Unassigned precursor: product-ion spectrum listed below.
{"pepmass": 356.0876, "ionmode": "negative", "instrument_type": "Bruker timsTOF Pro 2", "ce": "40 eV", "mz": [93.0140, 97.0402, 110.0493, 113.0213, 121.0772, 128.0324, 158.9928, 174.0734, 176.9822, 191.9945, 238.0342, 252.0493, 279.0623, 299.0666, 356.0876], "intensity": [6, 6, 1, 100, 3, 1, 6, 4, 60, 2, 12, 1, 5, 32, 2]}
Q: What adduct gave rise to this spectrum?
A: [M-H]-
Q: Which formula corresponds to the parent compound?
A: C15H17F2N3O3S
Q: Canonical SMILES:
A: Cc1nnc(CC2CCC(NS(=O)(=O)c3cccc(F)c3F)C2)o1
